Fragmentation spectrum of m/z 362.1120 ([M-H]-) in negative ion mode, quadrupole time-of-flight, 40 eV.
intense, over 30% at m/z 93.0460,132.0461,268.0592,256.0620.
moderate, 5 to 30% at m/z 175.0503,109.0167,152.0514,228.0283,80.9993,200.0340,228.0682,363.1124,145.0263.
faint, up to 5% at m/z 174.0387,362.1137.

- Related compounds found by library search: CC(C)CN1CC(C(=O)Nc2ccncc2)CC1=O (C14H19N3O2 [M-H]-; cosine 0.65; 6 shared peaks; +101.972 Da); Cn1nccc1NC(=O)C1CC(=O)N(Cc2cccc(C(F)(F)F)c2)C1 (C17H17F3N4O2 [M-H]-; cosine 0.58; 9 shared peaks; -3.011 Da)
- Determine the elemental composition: C18H16F3N3O2
- Major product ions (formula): 268.0592 C13H9F3NO2-, 175.0503 C9H7N2O2-, 109.0167 C5H3NO2-, 93.0460 C5H5N2-, 80.9993 C4HO2-
- What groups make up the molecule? amide, lactam, benzene ring, pyridine, trifluoromethyl
- Enter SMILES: O=C(Nc1ccccn1)C1CC(=O)N(Cc2cccc(C(F)(F)F)c2)C1
